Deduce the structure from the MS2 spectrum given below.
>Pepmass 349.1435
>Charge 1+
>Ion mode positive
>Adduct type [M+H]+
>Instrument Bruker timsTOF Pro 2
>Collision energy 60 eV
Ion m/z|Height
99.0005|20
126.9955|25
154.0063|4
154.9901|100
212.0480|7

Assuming [M+H]+, what neutral mass results? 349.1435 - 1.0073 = 348.1362 Da.
Elemental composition C17H21ClN4O2 (+2.6 ppm, RDBE 9), picked from 82 formulas within 10 ppm.
Taking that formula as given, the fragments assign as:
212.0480 C10H11ClNO2+, loss of C7H11N3
154.9901 C7H4ClO2+, loss of C10H18N4
154.0063 C7H5ClNO+, loss of C10H17N3O
126.9955 C6H4ClO+, loss of C11H18N4O
99.0005 C5H4Cl+, loss of C12H18N4O2
Substructures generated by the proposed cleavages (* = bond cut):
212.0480 *CC(C)NC(=O)c1cc(Cl)ccc1O*
154.9901 *Oc1ccc(Cl)cc1C(*)=O
154.0063 *NC(=O)c1cc(Cl)ccc1*
126.9955 *Oc1ccc(Cl)cc1*
With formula C17H21ClN4O2, the structure that explains the spectrum is CC(Cn1cncn1)NC(=O)c1cc(Cl)ccc1OC1CCCC1.
Because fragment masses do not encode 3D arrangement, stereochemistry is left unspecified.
